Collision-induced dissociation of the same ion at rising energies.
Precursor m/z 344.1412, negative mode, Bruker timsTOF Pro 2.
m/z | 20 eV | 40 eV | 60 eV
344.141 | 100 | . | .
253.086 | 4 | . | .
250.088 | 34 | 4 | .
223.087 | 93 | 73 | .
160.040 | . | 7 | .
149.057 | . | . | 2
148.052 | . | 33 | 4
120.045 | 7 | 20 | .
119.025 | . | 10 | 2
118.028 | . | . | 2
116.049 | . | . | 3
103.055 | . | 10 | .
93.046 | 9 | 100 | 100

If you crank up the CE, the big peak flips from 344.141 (C21H18N3O2-) to 93.046 (C5H5N2-).
{"adduct": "[M-H]-", "fragments": "250.088 C16H12NO2-, 223.087 C14H11N2O-, 148.052 C7H6N3O-, 120.045 C7H6NO-, 119.025 C6H3N2O-, 93.046 C5H5N2-", "formula": "C21H19N3O2", "name": "3-phenyl-2-(phenylformamido)-N-(pyridin-3-yl)propanamide", "smiles": "O=C(NC(Cc1ccccc1)C(=O)Nc1cccnc1)c1ccccc1"}
